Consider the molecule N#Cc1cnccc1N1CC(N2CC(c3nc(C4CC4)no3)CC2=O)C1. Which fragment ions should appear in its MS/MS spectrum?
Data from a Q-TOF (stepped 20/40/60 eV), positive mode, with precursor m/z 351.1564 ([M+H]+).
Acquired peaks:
#|m/e|int
1|78.035|3
2|104.038|5
3|105.045|8
4|122.061|4
5|130.041|3
6|131.061|6
7|132.056|57
8|157.064|6
9|158.072|38
10|241.109|8
11|351.157|100
